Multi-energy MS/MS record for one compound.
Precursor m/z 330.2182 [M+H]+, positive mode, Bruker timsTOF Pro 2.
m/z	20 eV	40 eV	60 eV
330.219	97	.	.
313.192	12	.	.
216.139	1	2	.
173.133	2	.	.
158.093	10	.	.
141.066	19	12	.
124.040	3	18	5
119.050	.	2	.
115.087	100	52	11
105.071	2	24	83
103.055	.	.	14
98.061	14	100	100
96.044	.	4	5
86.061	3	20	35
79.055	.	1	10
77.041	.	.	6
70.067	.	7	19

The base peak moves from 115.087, C5H11N2O+, at the lowest energy to 98.061, C5H8NO+, at the highest.
Assign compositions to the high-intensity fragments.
313.192 C19H25N2O2+, 141.066 C6H9N2O2+, 124.040 C6H6NO2+, 115.087 C5H11N2O+, 105.071 C8H9+, 103.055 C8H7+, 98.061 C5H8NO+, 86.061 C4H8NO+
Formula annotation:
C19H27N3O2
Q: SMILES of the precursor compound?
Cc1cccc(C2(CNC(=O)N3CCC(C(N)=O)C3)CCCC2)c1
